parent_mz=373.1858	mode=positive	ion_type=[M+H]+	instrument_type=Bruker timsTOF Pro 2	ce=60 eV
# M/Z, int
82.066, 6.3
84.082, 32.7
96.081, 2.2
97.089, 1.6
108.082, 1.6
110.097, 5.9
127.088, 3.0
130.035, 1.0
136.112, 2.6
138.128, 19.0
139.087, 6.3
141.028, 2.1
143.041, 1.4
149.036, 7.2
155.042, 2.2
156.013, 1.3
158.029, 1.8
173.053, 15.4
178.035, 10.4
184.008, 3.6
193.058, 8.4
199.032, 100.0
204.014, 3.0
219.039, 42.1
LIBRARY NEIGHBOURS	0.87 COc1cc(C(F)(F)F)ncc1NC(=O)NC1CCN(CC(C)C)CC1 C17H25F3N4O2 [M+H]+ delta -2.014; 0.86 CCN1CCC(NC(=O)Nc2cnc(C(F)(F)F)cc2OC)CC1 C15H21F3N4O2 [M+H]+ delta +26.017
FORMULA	C17H23F3N4O2
FRAGMENTS	219.039 C8H6F3N2O2+; 199.032 C8H5F2N2O2+; 193.058 C7H8F3N2O+; 178.035 C6H5F3N2O+; 149.036 C7H5N2O2+; 138.128 C9H16N+; 84.082 C5H10N+; 82.066 C5H8N+
SMILES	COc1cc(C(F)(F)F)ncc1NC(=O)NC1CCN(CC2CC2)CC1
